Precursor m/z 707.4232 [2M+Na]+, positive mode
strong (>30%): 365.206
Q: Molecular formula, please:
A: C18H26N6O
Q: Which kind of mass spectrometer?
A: Bruker timsTOF Pro 2
Q: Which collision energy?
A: 20 eV
Q: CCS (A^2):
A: 268.5
